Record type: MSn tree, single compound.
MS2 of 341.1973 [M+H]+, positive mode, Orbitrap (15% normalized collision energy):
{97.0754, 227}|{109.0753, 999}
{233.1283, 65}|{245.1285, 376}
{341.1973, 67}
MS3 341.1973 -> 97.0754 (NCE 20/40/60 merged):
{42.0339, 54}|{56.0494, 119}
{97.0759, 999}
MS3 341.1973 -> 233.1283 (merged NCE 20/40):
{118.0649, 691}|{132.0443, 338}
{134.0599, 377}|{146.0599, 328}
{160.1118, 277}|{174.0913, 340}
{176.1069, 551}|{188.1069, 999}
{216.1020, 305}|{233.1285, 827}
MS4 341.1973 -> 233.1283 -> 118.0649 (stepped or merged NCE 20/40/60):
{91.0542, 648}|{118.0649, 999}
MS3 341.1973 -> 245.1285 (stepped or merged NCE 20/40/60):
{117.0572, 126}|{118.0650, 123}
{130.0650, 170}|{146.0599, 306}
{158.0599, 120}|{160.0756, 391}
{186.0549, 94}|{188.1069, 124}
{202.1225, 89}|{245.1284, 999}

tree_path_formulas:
C19H25N4O2+ -(C14H16N2O2)-> C5H9N2+
C19H25N4O2+ -(C6H8N2)-> C13H17N2O2+ -(C5H9NO2)-> C8H8N+
C19H25N4O2+ -(C5H8N2)-> C14H17N2O2+
Question: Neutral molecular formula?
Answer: C19H24N4O2
Question: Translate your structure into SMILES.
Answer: Cc1n[nH]c(C)c1CNC(=O)COc1cccc2c1ccn2C(C)C
